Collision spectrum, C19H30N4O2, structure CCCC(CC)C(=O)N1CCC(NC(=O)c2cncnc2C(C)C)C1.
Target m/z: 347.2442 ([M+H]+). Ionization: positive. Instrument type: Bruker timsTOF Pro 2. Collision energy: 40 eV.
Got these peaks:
70.066 113 C4H8N+
85.102 206 C6H13+
87.092 73 C4H11N2+
131.061 78 C8H7N2+
149.071 999 C8H9N2O+
177.052 426
194.079 43
235.156 343 C12H19N4O+
